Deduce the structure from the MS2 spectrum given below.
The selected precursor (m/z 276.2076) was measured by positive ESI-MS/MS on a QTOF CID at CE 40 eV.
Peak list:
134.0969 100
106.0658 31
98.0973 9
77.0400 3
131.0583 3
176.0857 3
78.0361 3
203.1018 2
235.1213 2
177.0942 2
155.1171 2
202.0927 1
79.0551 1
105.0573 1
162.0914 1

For [M+H]+ the neutral molecule weighs 276.2076 - 1.0073 = 275.2003.
At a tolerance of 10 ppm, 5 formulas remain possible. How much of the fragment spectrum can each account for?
C16H25N3O +2.0 ppm, 91%
C13H26FN3O2 -2.1 ppm, 11%
C14H30NO2P -4.0 ppm, 7%
C9H22FN9 +7.6 ppm, 9%
C16H25N3O was retained as the molecular formula: +2.0 ppm, RDBE 6, best fragment agreement.
Fragments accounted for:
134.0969 C9H12N+, loss of C7H14N2O
106.0658 C7H8N+, loss of C9H18N2O
98.0973 C6H12N+, loss of C10H14N2O
77.0400 C6H5+, loss of C10H21N3O; phenyl
Fragment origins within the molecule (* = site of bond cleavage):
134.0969 *CN(CC)c1ccccc1
98.0973 *C1CCCN(C)C1
77.0400 *c1ccccc1
The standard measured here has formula C16H25N3O and structure CCN(CC(=O)NC1CCCN(C)C1)c1ccccc1.
